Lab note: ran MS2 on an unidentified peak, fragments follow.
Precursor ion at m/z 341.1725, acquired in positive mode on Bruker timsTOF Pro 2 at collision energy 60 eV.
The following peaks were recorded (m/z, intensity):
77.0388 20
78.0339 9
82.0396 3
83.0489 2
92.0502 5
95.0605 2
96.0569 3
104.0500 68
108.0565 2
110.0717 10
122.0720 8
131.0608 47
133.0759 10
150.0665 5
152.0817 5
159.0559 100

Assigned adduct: [M+H]+. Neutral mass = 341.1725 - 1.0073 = 340.1652 Da.
My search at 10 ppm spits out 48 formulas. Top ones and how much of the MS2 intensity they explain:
C17H20N6O2 +1.3 ppm, 100%
C14H21FN6O3 -2.0 ppm, 100%
C12H21ClN10 +3.8 ppm, 100%
Both C17H20N6O2 and C12H21ClN10 account for the product ions equally. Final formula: C17H20N6O2 (+1.3 ppm, RDBE 11).
Going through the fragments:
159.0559 C9H7N2O+, loss of C8H14N4O
133.0759 C8H9N2+, loss of C9H12N4O2
131.0608 C8H7N2+, loss of C9H14N4O2
122.0720 C6H8N3+, loss of C11H13N3O2
110.0717 C5H8N3+, loss of C12H13N3O2
104.0500 C7H6N+, loss of C10H15N5O2
78.0339 C5H4N+, loss of C12H17N5O2
Spectrum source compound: Cc1ccc2ncc(C(=O)N(C)CC3OCCC3c3ncn[nH]3)n2c1, C17H20N6O2.
Positional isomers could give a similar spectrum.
